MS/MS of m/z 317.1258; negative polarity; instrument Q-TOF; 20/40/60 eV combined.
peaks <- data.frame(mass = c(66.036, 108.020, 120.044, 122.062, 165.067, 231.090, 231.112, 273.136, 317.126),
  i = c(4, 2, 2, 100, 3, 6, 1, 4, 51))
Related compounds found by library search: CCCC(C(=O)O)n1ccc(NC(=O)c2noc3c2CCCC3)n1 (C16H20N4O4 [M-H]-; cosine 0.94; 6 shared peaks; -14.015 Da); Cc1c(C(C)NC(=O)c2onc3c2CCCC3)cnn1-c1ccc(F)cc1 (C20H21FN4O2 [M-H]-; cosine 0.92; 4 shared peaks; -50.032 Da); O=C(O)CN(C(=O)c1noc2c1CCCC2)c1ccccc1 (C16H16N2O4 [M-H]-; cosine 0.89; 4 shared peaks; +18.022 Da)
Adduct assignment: [M-H]-
Molecular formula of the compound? C15H18N4O4
Formula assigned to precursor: C15H17N4O4-
So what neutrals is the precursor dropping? CO2 (carbon dioxide) to 273.136
Structure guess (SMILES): CC(C)(C(=O)O)n1ccc(NC(=O)c2noc3c2CCCC3)n1
Structure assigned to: 2-methyl-2-[3-(4,5,6,7-tetrahydro-1,2-benzoxazole-3-amido)-1H-pyrazol-1-yl]propanoic acid
